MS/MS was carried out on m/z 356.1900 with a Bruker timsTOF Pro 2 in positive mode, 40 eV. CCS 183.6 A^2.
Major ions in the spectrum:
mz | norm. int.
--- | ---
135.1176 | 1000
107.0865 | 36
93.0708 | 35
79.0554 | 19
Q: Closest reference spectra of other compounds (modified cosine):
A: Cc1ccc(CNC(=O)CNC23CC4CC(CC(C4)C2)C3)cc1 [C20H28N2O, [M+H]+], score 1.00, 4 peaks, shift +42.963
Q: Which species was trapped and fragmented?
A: [M+H]+
Q: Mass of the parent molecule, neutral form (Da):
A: 355.1817
Q: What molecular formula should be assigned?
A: C18H29NO4S
Q: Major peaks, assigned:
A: 135.1176 C10H15+, 107.0865 C8H11+, 93.0708 C7H9+
Q: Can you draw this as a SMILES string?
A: CC1OCCC1S(=O)(=O)C(C)C(=O)NC12CC3CC(CC(C3)C1)C2
Q: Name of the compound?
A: N-(adamantan-1-yl)-2-[(2-methyloxolan-3-yl)sulfonyl]propanamide
